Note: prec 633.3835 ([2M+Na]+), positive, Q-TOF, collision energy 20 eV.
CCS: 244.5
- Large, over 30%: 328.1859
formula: C14H23N7O
precursor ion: C28H46N14NaO2+
